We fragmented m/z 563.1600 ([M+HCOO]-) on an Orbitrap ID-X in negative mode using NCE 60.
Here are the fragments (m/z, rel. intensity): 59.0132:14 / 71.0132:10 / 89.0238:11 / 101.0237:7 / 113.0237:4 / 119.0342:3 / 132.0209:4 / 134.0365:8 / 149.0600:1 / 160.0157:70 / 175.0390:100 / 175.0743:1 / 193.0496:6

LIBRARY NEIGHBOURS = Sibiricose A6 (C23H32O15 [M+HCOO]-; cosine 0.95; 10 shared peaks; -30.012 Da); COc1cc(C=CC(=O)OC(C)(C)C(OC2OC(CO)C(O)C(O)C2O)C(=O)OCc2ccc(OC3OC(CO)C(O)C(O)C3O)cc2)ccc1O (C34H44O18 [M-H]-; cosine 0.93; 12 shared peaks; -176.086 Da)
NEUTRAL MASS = 518.1636
FORMULA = C22H30O14
DIAGNOSTIC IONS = 113.0237 = hexuronic-acid or hexose ring fragment, 59.0132 = acetate or sugar cross-ring ion
RDBE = 8
NP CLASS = Shikimates and Phenylpropanoids / Phenylpropanoids (C6-C3) / Cinnamic acids and derivatives
NAME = Sibiricose A5
SMILES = COc1cc(C=CC(=O)OC2C(O)C(CO)OC2(CO)OC2OC(CO)C(O)C(O)C2O)ccc1O
REPORTED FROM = Polygala tenuifolia, Polygala sibirica and 1 more
